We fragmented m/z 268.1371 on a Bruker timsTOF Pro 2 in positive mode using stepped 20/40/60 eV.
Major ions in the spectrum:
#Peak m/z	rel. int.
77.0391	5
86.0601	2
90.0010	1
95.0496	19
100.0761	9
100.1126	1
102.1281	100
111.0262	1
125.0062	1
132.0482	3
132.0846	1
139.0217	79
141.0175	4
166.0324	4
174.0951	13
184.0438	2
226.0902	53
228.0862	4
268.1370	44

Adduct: [M+H]+
Formula: C14H21NO2S
Smiles: CC(C)N(C(=O)CSc1ccc(O)cc1)C(C)C
